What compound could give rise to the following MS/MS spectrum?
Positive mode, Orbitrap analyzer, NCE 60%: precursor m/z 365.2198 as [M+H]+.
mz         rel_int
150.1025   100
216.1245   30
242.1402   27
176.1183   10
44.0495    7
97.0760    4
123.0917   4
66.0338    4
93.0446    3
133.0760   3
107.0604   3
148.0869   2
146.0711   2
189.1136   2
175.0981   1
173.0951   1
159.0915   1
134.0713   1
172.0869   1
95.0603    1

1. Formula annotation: C19H24N8
2. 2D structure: Cc1cc(C)n(-c2cc(N3CCN(c4ncnc(C)c4C)CC3)ncn2)n1
3. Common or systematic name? 4-(3,5-dimethyl-1H-pyrazol-1-yl)-6-[4-(5,6-dimethylpyrimidin-4-yl)piperazin-1-yl]pyrimidine
